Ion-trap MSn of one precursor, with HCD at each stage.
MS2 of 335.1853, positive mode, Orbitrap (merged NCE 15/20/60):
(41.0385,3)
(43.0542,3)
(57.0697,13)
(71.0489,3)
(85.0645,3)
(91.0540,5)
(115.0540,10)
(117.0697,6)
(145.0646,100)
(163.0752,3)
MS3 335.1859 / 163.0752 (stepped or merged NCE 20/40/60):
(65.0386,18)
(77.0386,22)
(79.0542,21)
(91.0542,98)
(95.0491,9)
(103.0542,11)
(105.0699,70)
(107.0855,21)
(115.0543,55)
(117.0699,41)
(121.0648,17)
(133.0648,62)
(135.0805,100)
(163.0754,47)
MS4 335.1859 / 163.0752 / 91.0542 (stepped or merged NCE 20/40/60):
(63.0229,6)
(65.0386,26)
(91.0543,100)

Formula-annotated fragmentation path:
C19H27O5+, minus C9H16O3 gives C10H11O2+, minus C3H4O2 gives C7H7+
{"adduct": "[M+H]+", "formula": "C19H26O5", "smiles": "CCC(C)C(=O)Oc1cc(C)ccc1C1(COC(=O)C(C)C)CO1"}
